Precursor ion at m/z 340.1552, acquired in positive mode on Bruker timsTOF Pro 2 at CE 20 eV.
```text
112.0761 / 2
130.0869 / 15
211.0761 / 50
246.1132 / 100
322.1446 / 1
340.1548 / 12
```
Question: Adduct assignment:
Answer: [M+H]+
Question: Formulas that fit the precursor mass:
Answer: C13H27ClN3O3P (+0.2 ppm), C17H22FNO5 (-0.8 ppm), C20H21NO4 (+2.6 ppm), C10H22FN7O3S (-2.8 ppm), C10H20ClF2N9 (-5.6 ppm); 47 CHNOPSFCl formulas within 10 ppm
Question: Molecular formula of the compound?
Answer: C20H21NO4
Question: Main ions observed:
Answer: 246.1132 C14H16NO3+; 211.0761 C14H11O2+; 130.0869 C6H12NO2+
Question: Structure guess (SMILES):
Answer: O=C(O)C1CCCN(C(=O)c2ccccc2COc2ccccc2)C1
